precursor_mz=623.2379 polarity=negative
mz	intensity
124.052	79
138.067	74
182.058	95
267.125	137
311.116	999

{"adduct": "[2M-H]-", "formula": "C16H16N4O3", "precursor_ion": "C32H31N8O6-", "fragments": "311.116 C16H15N4O3-, 267.125 C15H15N4O-, 182.058 C7H8N3O3-, 138.067 C6H8N3O-, 124.052 C5H6N3O-", "name": "3-(1H-indol-3-yl)-2-[(5-methyl-1H-pyrazol-3-yl)formamido]propanoic acid", "smiles": "Cc1cc(C(=O)NC(Cc2c[nH]c3ccccc23)C(=O)O)n[nH]1", "instrument": "Bruker timsTOF Pro 2", "collision_energy": "20/40/60 eV combined", "ccs": "238.0"}
